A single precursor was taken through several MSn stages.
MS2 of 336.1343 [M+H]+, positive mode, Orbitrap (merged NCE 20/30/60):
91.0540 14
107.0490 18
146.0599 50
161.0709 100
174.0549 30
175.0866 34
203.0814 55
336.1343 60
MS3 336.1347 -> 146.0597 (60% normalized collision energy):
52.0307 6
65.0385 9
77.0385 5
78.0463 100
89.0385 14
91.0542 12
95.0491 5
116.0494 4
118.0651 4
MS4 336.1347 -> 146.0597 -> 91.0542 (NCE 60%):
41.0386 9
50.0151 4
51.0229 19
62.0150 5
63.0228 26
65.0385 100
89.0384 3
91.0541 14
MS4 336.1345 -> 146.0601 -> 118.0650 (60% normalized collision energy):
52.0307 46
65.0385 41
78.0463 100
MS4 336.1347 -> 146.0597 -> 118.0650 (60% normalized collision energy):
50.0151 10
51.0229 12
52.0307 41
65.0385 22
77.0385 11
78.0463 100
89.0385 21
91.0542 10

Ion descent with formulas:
C19H18N3O3+ -(C10H10N2O2)-> C9H8NO+ -(C2HNO)-> C7H7+
C19H18N3O3+ -(C10H10N2O2)-> C9H8NO+ -(CO)-> C8H8N+
C19H18N3O3+ -(C10H10N2O2)-> C9H8NO+ -(CO)-> C8H8N+
Formula	C19H17N3O3
Smiles	COc1ccccc1-c1cc(CNc2nc3cc(C)ccc3o2)on1
